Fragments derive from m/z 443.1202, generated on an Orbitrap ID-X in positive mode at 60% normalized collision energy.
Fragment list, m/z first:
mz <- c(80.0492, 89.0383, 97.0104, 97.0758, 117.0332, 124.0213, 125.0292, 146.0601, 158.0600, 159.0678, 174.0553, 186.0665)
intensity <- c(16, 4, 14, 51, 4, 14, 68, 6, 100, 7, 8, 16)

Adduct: [M+H]+
Neutral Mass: 442.1133
Precursor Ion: C21H23N4O3S2+
Fragments: 158.0600 C10H8NO+; 125.0292 C6H7NS+; 97.0758 C5H9N2+
Formula: C21H22N4O3S2
Rdbe: 13
Groups: sulfonamide, benzene ring, thiophene, pyrazole
Smiles: Cc1cc(C)n(C(CNS(=O)(=O)c2ccc(-c3coc(C)n3)cc2)c2cccs2)n1
